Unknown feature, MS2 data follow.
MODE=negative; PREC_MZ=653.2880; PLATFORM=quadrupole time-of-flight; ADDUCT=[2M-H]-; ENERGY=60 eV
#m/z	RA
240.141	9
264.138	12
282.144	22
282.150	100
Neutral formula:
C19H21NO4
What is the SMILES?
Cc1cc(C(=O)N2CCC(C(=O)O)(c3ccccc3)CC2)c(C)o1
